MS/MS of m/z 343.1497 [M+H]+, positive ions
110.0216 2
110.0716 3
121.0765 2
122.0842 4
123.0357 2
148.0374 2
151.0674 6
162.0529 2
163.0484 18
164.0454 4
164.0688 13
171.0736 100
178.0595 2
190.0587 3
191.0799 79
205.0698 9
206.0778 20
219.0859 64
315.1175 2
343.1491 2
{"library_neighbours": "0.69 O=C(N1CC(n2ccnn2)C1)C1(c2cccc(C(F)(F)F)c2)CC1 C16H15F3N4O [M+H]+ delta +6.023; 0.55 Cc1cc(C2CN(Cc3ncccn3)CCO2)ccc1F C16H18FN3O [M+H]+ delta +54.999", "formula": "C14H17F3N6O", "fragments": "219.0859 C8H10F3N4+, 205.0698 C7H8F3N4+, 163.0484 C6H6F3N2+", "groups": "tertiary amine; trifluoromethyl", "smiles": "FC(F)(F)Cc1nnc2n1CCN(Cc1noc(C3CCC3)n1)C2", "instrument": "Bruker timsTOF Pro 2", "collision_energy": "40 eV", "ccs": "174.2"}
